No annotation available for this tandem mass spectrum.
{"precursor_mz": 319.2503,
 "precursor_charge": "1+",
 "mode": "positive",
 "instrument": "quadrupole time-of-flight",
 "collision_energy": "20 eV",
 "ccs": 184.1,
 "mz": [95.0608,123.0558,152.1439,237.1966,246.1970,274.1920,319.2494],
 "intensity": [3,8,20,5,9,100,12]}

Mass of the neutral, [M+H]+ basis: 319.2503 - 1.0073 = 318.2430 Da
For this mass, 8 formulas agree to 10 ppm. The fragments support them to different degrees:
C15H31FN4O2 -0.3 ppm, 83%
C16H35N2O2P -1.9 ppm, 14%
C18H30N4O +3.3 ppm, 100%
C15H34N4OS -7.3 ppm, 14%
C11H27FN10 +8.2 ppm, 22%
Note: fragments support C18H30N4O best. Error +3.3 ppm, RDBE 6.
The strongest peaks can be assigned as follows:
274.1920 C16H24N3O+, loss of dimethylamine or ethylamine (C2H7N)
246.1970 C15H24N3+, loss of C3H7NO
237.1966 C14H25N2O+, loss of C4H6N2
152.1439 C10H18N+, loss of C8H13N3O
123.0558 C6H7N2O+, loss of C12H24N2
Final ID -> CN(C)C(C(=O)N1CCC(C2CCCC2)CC1)c1cncn1C | C18H30N4O
